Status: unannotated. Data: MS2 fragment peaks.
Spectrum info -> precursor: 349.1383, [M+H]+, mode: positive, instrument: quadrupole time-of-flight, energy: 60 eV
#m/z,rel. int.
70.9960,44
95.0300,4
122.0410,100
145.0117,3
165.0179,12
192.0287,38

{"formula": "C18H21FN2O2S", "smiles": "CC1CCC(C(=O)O)C(C)N1Cc1csc(-c2ccc(F)cc2)n1"}
